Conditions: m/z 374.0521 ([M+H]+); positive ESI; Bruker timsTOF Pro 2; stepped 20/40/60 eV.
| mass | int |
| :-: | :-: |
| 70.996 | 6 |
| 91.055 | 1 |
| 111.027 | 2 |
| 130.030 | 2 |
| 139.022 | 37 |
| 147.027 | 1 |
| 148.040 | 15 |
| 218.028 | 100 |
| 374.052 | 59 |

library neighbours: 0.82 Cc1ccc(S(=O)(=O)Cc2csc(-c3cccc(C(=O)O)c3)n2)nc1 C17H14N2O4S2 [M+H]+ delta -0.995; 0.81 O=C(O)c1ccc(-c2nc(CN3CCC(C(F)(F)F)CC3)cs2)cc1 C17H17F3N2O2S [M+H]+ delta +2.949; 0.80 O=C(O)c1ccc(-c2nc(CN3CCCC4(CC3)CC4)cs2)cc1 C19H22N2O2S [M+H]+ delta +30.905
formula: C18H15NO4S2
fragments: 218.028 C11H8NO2S+, 139.022 C7H7OS+
smiles: Cc1ccc(S(=O)(=O)Cc2csc(-c3cccc(C(=O)O)c3)n2)cc1
name: 3-{4-[(4-methylbenzenesulfonyl)methyl]-1,3-thiazol-2-yl}benzoic acid
